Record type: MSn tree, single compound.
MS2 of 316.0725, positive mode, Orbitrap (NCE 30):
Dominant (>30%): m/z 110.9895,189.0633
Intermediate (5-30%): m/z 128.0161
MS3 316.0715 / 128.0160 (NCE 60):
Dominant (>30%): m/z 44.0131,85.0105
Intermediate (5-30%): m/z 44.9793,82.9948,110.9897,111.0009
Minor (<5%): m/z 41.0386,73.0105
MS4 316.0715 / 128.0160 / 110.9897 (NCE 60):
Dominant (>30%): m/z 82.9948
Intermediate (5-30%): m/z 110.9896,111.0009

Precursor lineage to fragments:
C13H13F3N3OS+, minus C8H7F3N2 gives C5H6NOS+, minus H3N gives C5H3OS+
{"adduct": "[M+H]+", "formula": "C13H12F3N3OS", "smiles": "FC(F)(F)c1cc(C)nc(CCNC(=O)c2ccsc2)n1"}
